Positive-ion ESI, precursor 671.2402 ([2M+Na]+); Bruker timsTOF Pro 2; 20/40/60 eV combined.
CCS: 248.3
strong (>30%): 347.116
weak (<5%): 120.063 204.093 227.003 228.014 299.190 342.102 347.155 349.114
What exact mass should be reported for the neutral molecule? 324.1256. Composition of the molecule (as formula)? C14H20N4O3S. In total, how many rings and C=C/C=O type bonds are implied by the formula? 7.
